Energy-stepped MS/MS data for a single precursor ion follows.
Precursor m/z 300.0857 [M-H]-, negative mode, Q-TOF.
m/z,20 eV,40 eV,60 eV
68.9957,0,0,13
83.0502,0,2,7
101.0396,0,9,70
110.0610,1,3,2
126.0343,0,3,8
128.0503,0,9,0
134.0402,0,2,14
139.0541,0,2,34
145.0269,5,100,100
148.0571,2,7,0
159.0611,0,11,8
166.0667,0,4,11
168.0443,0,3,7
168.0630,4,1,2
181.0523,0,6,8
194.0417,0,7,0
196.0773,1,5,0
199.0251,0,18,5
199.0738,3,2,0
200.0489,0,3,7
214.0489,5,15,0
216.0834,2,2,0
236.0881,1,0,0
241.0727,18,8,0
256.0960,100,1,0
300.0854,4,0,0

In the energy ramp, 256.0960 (C13H13F3NO-) starts as the base peak and 145.0269 (C7H4F3-) ends as it.
1. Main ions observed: 256.0960 C13H13F3NO-; 241.0727 C12H10F3NO-; 214.0489 C10H7F3NO-; 199.0251 C9H4F3NO-; 166.0667 C12H8N-; 145.0269 C7H4F3-; 101.0396 C8H5-; 68.9957 CF3-
2. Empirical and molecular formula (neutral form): C14H14F3NO3
3. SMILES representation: CN(Cc1ccccc1C(F)(F)F)C(=O)C1(C(=O)O)CC1
